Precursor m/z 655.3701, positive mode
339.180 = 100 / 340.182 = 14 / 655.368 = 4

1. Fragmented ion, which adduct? [2M+Na]+
2. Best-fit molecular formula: C17H24N4O2
3. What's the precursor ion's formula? C34H48N8NaO4+
4. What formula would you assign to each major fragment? 339.180 C17H24N4NaO2+
5. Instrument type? Bruker timsTOF Pro 2
6. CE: 20 eV
7. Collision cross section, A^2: 262.6
